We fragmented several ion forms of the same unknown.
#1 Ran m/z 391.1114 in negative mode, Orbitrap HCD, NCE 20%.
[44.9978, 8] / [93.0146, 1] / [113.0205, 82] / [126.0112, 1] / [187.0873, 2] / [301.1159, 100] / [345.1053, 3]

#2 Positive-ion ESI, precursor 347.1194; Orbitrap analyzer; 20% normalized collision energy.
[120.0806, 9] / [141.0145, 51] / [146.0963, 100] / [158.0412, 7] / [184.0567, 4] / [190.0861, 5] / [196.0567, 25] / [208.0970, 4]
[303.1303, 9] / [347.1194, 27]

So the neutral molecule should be 346.1132 from 391.1114 as [M+HCOO]-, 346.1121 from 347.1194 as [M+H]+.
Empirical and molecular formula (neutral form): C18H16F2N2O3. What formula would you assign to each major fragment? from the [M+H]+ precursor, 303.1303 C17H17F2N2O+, 196.0567 C10H8F2NO+, 146.0963 C10H12N+, 141.0145 C7H3F2O+, 120.0806 C8H10N+. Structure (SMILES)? Cc1ccc(N2CC(CNC(=O)c3c(F)cccc3F)OC2=O)cc1.
